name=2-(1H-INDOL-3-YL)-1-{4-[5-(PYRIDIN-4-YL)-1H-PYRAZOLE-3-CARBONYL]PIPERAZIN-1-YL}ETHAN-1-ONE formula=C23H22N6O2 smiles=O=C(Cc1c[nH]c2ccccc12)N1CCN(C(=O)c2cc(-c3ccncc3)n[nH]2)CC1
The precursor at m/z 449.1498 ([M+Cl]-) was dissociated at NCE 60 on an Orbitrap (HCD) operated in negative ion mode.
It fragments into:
w (≤ 5 %): 135.0621,242.1297. m (5–30 %): 41.9980,170.0721,199.0874,213.0780,242.0930. s (> 30 %): 66.0344,144.0562,256.1205.
